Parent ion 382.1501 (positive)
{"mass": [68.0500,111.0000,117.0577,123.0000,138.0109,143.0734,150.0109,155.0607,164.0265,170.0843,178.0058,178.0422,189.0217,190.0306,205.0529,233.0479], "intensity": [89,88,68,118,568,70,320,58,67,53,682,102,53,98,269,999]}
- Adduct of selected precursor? [M+H]+
- Possible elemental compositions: C19H22ClF2N3O (+2.3 ppm), C10H26F2N5O4PS (+4.5 ppm), C14H22ClF6N3 (+5.7 ppm); 98 CHNOPSFCl formulas within 10 ppm
- Based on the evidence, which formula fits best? C19H22ClF2N3O
- SMILES: CCc1[nH]c(-c2ccc(Cl)cc2)nc1C(=O)N(C)C1CCC(F)(F)CC1
- MS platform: Bruker timsTOF Pro 2
- Which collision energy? 60 eV
- CCS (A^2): 199.3
